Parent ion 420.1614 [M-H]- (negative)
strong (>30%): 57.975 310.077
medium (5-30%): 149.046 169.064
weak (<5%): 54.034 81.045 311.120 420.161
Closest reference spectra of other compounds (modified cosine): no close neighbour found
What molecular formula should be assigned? C21H23N7OS
Which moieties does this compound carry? amide, benzene ring, piperidine, imidazole, pyrazole
Write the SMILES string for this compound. c1c(C)cccc1-c1nc2sc(N3CCCCC3)nn2c1NC(=O)c1ccnn1C
MS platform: Orbitrap ID-X
Which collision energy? 45% (normalized)
